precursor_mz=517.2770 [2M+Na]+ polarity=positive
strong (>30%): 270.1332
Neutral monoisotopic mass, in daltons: 247.1433. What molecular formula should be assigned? C12H17N5O. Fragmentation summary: 270.1332 C12H17N5NaO+. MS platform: Bruker timsTOF Pro 2. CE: 40 eV. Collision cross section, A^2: 217.2.
